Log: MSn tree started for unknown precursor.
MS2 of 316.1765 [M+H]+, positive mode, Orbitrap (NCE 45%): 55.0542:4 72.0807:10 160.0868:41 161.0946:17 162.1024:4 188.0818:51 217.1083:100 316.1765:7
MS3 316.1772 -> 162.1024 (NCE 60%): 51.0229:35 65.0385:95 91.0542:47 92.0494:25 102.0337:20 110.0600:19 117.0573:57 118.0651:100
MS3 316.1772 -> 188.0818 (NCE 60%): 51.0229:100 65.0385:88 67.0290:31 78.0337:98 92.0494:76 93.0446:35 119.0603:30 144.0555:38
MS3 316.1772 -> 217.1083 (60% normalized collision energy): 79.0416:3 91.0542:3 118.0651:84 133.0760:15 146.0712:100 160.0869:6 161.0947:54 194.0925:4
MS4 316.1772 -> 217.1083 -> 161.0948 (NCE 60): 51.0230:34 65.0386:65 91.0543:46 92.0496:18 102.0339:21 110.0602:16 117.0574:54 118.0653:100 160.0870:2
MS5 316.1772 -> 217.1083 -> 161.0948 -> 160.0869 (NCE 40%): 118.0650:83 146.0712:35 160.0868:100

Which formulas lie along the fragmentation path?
C16H22N5O2+ -(C7H10N2O2)-> C9H12N3+
C16H22N5O2+ -(C6H12N2O)-> C10H10N3O+
C16H22N5O2+ -(C5H9NO)-> C11H13N4O+ -(C2H2NO)-> C9H11N3+ -(H)-> C9H10N3+
- Empirical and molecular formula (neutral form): C16H21N5O2
- Structure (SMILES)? Cc1cc(C(=O)N2CC(=O)NCC2(C)C)c2c(C)nn(C)c2n1
